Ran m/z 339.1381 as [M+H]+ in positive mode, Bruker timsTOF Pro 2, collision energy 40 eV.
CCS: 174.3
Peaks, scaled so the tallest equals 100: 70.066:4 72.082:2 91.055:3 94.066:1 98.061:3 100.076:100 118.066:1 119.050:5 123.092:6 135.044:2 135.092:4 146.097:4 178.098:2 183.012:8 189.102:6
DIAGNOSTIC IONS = 100.076 = methylene-morpholinium; 91.055 = benzyl/tropylium
FORMULA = C16H22N2O4S
RDBE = 7
NAME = 4-{[1-(2,3-dihydro-1-benzofuran-7-sulfonyl)azetidin-3-yl]methyl}morpholine
SMILES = O=S(=O)(c1cccc2c1OCC2)N1CC(CN2CCOCC2)C1
